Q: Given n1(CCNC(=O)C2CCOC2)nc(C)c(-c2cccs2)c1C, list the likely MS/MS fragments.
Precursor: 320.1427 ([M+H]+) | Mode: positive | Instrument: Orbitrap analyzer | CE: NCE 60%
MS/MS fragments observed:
142.0858 100 C7H12NO2+
98.0596 63 C5H8NO+
68.0491 53 C4H6N+
112.0753 28 C6H10NO+
179.0633 16 C9H11N2S+
69.0331 14 C4H5O+
45.0333 10 C2H5O+
44.0493 5 C2H6N+
71.0488 5 C4H7O+
81.0331 4 C5H5O+
80.0490 3 C5H6N+
205.0794 2 C11H13N2S+
